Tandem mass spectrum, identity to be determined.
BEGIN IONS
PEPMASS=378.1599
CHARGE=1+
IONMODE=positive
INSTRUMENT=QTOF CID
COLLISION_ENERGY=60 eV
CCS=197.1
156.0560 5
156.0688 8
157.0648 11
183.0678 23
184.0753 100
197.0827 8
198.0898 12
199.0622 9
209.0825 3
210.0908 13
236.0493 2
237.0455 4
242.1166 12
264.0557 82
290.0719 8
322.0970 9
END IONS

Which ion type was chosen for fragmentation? [M+H]+. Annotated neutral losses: C4H8 (butene) to 322.0970. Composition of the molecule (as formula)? C17H23N5O3S. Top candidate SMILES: O=S(N)(=O)c1ccc2c(c1)nc(-c1cnn(C(C)(C)C)c1)n2CCOC.
